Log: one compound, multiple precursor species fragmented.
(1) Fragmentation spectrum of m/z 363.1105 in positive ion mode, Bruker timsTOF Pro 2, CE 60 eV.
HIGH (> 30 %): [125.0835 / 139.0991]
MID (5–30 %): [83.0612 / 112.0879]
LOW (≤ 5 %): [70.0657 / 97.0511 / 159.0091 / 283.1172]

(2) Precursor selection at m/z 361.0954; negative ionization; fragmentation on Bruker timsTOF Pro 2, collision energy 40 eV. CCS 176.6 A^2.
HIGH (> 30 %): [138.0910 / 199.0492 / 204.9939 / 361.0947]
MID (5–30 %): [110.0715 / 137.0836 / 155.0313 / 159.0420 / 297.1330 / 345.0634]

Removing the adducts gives 362.1032 from 363.1105 as [M+H]+, 362.1027 from 361.0954 as [M-H]-.
Assigned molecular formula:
C14H17F3N4O2S
Exercise: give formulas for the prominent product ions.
from the [M+H]+ precursor, 112.0879 C5H10N3+
Inferred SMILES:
S(=O)(=O)(Nc1nc(C(C)C)nn1C)c1ccc(C(F)(F)F)cc1C
